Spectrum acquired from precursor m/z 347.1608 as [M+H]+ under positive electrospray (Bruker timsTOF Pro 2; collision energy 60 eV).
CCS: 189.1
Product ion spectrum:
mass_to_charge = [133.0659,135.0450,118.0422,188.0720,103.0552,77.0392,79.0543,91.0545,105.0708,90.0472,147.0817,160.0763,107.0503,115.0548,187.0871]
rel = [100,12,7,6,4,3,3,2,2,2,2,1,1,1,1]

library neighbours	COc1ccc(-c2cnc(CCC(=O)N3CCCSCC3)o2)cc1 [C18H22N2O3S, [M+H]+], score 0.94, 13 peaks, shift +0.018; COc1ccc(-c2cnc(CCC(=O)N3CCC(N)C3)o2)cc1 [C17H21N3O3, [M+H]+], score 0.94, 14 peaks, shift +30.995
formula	C18H22N2O5
precursor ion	C18H23N2O5+
fragments	188.0720 C11H10NO2+; 79.0543 C6H7+; 77.0392 C6H5+
groups	ester; amide; methoxy; benzene ring
smiles	COC(=O)C(C)(C)NC(=O)CCc1ncc(-c2ccc(OC)cc2)o1
